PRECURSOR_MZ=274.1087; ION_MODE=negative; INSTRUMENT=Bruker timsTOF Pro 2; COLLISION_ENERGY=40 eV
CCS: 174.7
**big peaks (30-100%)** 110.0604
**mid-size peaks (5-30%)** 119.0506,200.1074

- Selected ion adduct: [M-H]-
- Possible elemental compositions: C15H17NO4 (+0.8 ppm), C10H17F4NO3 (+5.5 ppm), C13H22FNS2 (-6.5 ppm), C9H19F2NO6 (-7.5 ppm), C13H14FN5O (-8.2 ppm); 18 CHNOPSFCl formulas within 10 ppm
- Give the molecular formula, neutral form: C15H17NO4
- Annotated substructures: carboxylic acid, amide, methoxy, benzene ring
- Identify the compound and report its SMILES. COc1ccc(CNC(=O)C2CC=CC2)cc1C(=O)O
- Name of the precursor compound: 5-{[(cyclopent-3-en-1-yl)formamido]methyl}-2-methoxybenzoic acid
